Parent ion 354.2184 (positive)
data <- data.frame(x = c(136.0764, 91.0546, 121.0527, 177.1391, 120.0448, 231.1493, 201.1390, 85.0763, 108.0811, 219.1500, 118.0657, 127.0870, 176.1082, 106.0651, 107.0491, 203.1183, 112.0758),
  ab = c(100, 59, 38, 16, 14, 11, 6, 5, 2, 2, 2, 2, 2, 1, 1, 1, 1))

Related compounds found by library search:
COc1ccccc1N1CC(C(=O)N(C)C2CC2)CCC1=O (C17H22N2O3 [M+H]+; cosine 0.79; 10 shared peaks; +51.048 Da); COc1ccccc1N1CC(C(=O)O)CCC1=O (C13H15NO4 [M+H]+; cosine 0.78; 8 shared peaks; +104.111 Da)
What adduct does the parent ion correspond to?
[M+H]+
What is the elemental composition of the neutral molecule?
C21H27N3O2
Which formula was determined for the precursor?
C21H28N3O2+
Product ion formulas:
136.0764 C8H10NO+, 121.0527 C7H7NO+, 91.0546 C7H7+
Detected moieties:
amide; methoxy; tertiary amine; aniline nitrogen; benzene ring; piperazine
Any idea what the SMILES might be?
C(c1ccccc1)N1CCN(C(=O)CCNc2ccccc2OC)CC1
Instrument:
Bruker timsTOF Pro 2
Energy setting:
40 eV
CCS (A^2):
196.2
